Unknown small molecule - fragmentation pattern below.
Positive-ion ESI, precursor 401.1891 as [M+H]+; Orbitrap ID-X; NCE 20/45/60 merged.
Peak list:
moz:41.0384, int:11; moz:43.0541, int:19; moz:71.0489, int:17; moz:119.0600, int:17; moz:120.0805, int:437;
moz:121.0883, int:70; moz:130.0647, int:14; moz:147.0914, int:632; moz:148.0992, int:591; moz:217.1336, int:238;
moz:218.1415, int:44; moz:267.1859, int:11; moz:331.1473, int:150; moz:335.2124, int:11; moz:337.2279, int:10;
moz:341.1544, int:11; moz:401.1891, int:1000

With [M+H]+ as the ion type, we get M = 401.1891 - 1.0073 = 400.1818.
formula_candidates=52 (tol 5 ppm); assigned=C22H28N2O3S; error=-0.6 ppm; rdbe=10
Fragment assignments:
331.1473 C18H23N2O2S+, loss of C4H6O
218.1415 C13H18N2O+, loss of C9H11O2S
217.1336 C13H17N2O+, loss of C9H12O2S
148.0992 C9H12N2+, loss of C13H17O3S
147.0914 C9H11N2+, loss of C13H18O3S
121.0883 C8H11N+, loss of C14H18NO3S
120.0805 C8H10N+, loss of C14H19NO3S
Fragment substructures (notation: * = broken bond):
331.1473 *N1CCCc2ccc(NS(=O)(=O)c3cc(C)c(C)cc3C)cc21
218.1415 *Nc1ccc2c(c1)N(C(=O)C(C)C)CCC2
217.1336 *Nc1ccc2c(c1)N(C(=O)C(C)C)CCC2
148.0992 *Nc1ccc2c(c1)N(*)CCC2
ID: Cc1cc(C)c(S(=O)(=O)Nc2ccc3c(c2)N(C(=O)C(C)C)CCC3)cc1C  FORMULA: C22H28N2O3S
